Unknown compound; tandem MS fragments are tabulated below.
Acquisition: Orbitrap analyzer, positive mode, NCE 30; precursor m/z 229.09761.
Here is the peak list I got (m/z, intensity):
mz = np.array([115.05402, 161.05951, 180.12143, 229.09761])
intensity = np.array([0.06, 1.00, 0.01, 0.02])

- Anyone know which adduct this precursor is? [M+H]+
- Which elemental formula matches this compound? C13H12N2O2
- Any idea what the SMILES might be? c1(Cn2ccnc2)ccc(C=CC(=O)O)cc1
- Compound: ozagrel
